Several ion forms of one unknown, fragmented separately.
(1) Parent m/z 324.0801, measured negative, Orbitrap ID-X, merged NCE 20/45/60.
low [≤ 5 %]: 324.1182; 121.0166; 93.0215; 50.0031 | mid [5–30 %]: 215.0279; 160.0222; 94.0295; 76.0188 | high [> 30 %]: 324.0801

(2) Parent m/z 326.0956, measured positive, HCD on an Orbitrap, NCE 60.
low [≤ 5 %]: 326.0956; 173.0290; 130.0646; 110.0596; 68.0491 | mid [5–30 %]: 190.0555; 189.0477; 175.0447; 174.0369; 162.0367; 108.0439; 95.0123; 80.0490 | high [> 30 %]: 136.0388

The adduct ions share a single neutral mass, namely 325.0874 from 324.0801 as [M-H]-; 325.0883 from 326.0956 as [M+H]+.
FORMULA	C17H15N3O2S
FRAGMENTS	from the [M+H]+ precursor, 189.0477 C10H9N2S+, 175.0447 C10H9NS+, 162.0367 C9H8NS+, 136.0388 C7H6NO2+, 108.0439 C6H6NO+
SMILES	c1(OC)ccc(C(=O)NCc2ccnc(-c3cccs3)c2)cn1
